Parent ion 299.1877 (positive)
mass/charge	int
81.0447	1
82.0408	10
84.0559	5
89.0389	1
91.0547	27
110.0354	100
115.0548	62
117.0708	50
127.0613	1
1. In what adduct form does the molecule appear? [M+H]+
2. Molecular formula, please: C17H22N4O
3. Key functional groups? urea, benzene ring, pyrazole
4. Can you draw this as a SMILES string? CC(C)Cn1cc(NC(=O)NC2Cc3ccccc3C2)cn1
5. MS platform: Bruker timsTOF Pro 2
6. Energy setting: 60 eV
7. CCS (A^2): 180.1
